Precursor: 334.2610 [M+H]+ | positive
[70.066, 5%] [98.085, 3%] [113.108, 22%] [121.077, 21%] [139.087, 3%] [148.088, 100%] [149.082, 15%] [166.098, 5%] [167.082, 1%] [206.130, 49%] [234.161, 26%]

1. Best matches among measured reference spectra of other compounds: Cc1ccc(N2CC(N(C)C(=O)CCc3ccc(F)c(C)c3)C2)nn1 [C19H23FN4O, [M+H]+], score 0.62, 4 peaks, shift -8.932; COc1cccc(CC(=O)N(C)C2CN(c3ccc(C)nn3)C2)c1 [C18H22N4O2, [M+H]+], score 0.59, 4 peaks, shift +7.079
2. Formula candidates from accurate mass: C18H31N5O (+2.6 ppm), C17H36ClN3O (-2.9 ppm), C18H39NS2 (+4.0 ppm), C15H35N5OS (-7.5 ppm); 7 CHNOPSFCl formulas within 10 ppm
3. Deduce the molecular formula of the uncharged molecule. C18H31N5O
4. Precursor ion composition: C18H32N5O+
5. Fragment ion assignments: 234.161 C13H20N3O+; 206.130 C11H16N3O+; 148.088 C8H10N3+; 121.077 C7H9N2+; 113.108 C6H13N2+
6. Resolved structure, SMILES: CN1CCN(CCC(C)(C)NC(=O)c2cc(N(C)C)ccn2)CC1
7. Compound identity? 4-(dimethylamino)-N-[2-methyl-4-(4-methylpiperazin-1-yl)butan-2-yl]pyridine-2-carboxamide
8. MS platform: Bruker timsTOF Pro 2
9. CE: 40 eV
10. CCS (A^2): 184.2
